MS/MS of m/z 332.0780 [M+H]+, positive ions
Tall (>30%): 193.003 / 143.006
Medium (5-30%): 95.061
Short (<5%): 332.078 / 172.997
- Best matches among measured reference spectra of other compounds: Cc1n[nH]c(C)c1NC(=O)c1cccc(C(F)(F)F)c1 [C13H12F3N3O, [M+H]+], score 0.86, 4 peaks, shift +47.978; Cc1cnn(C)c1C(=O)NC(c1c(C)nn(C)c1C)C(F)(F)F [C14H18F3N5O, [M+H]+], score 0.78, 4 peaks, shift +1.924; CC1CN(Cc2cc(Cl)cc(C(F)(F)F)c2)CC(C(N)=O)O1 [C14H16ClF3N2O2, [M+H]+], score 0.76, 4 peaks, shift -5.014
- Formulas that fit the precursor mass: C9H11ClFN9O2 (-0.3 ppm), C14H13ClF3N3O (+2.4 ppm), C15H6FN9 (-6.9 ppm), C17H14FNO3S (+8.7 ppm); 75 CHNOPSFCl formulas within 10 ppm
- Proposed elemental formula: C14H13ClF3N3O
- Annotated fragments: 193.003 C8H5ClF3+
- Which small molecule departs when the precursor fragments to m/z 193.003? C6H9N3O
- Substructures: amide; benzene ring; pyrazole; trifluoromethyl; aryl chloride
- Output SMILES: C(=O)(Cc1cnn(C)c1)NC(c1ccc(Cl)cc1)C(F)(F)F
- Which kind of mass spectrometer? Bruker timsTOF Pro 2
- CE: 40 eV
- CCS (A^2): 183.5
